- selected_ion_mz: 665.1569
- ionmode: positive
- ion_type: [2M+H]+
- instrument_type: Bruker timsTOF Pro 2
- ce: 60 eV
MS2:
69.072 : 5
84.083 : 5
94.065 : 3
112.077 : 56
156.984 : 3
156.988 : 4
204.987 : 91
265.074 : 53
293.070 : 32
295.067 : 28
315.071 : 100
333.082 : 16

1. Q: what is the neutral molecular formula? C14H15ClF2N2O3
2. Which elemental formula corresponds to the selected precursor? C28H31Cl2F4N4O6+
3. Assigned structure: O=C1CCCC(CNC(=O)c2cc(Cl)ccc2OC(F)F)N1
